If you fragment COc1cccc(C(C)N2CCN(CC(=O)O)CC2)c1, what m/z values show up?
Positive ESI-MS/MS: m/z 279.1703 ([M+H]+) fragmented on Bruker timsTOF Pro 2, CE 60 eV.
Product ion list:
77.039=1.00 <C6H5+>
79.054=0.63 <C6H7+>
91.055=0.45 <C7H7+>
99.092=0.16 <C5H11N2+>
103.055=0.78 <C8H7+>
105.070=0.56 <C8H9+>
120.057=0.25 <C8H8O+>
